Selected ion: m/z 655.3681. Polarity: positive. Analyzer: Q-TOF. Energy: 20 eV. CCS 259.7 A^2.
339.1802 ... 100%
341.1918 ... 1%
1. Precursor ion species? [2M+Na]+
2. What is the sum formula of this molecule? C17H24N4O2
3. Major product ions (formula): 339.1802 C17H24N4NaO2+
4. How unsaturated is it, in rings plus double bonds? 8
